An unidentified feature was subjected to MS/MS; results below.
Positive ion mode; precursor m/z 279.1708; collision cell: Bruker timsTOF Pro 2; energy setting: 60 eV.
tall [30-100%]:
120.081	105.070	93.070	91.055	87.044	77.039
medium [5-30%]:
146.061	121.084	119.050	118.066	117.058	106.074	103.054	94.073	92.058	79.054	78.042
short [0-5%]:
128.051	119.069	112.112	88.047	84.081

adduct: [M+H]+
neutral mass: 278.1630
fragments: 120.081 C8H10N+, 105.070 C8H9+, 93.070 C7H9+, 91.055 C7H7+, 77.039 C6H5+
formula: C15H22N2O3
groups: amide; tertiary amine; benzene ring
name: N-({2-[(dimethylamino)methyl]phenyl}methyl)-1,4-dioxane-2-carboxamide
smiles: CN(C)Cc1ccccc1CNC(=O)C1COCCO1
